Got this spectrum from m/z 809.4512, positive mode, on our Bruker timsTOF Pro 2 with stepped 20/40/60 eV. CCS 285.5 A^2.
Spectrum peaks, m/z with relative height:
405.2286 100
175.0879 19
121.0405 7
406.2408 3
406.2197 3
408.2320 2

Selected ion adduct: [2M+H]+. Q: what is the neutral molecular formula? C24H28N4O2. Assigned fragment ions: 405.2286 C24H29N4O2+, 175.0879 C10H11N2O+, 121.0405 C6H5N2O+. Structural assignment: COc1ccc2[nH]cc(C3CCN(C(=O)c4ccc(NCC5CC5)nc4)CC3)c2c1.
